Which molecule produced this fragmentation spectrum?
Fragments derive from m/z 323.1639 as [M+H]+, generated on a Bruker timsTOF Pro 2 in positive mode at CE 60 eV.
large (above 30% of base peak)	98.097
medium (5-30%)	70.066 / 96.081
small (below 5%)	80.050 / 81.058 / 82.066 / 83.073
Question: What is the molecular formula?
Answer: C16H23ClN4O
Question: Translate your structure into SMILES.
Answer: CN1CCCC(N2CCN(C(=O)c3cc(Cl)ccn3)CC2)C1
